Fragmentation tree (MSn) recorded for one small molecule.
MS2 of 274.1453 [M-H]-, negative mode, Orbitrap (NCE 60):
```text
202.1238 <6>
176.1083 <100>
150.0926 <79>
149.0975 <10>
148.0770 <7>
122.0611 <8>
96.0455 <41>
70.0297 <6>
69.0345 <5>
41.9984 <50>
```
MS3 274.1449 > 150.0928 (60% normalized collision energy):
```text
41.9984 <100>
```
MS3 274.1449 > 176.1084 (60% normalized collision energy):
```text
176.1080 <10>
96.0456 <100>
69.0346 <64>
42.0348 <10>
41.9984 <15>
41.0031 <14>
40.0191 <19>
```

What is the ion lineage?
C16H20NO3- -(C7H8O2)-> C9H12NO-
C16H20NO3- -(C5H6O2)-> C11H14NO-
1. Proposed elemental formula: C16H21NO3
2. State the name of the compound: (1RS,5SR)-5-[(1RS&,2RS&,4RS&)-bicyclo[2.2.2]oct-5-ene-2-amido]cyclohex-3-ene-1-carboxylic acid
3. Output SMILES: O=C(O)C1CC=CC(NC(=O)C2CC3C=CC2CC3)C1
